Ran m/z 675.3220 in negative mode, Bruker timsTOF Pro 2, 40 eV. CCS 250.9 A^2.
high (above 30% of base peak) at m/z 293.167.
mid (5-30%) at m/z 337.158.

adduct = [2M-H]-
formula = C17H23FN2O4
name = 2-({1-[5-fluoro-2-(4-hydroxypiperidin-1-yl)phenyl]ethyl}carbamoyl)-2-methylacetic acid
smiles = CC(C(=O)O)C(=O)NC(C)c1cc(F)ccc1N1CCC(O)CC1
